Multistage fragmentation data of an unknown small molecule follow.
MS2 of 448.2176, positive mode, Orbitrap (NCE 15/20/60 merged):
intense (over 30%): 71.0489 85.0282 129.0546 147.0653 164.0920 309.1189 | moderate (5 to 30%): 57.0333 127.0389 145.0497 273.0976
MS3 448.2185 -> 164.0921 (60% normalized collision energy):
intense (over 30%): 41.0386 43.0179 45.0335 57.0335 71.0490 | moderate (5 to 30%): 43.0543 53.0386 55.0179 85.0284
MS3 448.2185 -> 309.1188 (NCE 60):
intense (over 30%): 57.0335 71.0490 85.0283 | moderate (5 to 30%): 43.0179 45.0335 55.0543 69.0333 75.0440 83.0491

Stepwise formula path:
C20H34NO10+ -(C8H13NO)-> C12H21O9+
{"adduct": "[M+NH4]+", "formula": "C20H30O10", "smiles": "CC1OC(OCC2OC(OCCc3ccccc3)C(O)C(O)C2O)C(O)C(O)C1O", "name": "2-Phenylethyl D-rutinoside"}
